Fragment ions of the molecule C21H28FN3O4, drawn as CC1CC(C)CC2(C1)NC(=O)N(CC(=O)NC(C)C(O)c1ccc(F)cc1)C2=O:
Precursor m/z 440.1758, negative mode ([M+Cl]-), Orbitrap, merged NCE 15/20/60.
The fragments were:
[41.998, 15 <CNO->; 129.066, 3 <C5H9N2O2->; 192.102, 3 <C11H14NO2->; 195.113, 11 <C10H15N2O2->; 209.129, 13 <C11H17N2O2->; 223.088, 2; 404.199, 100 <C21H27FN3O4->; 440.176, 6]
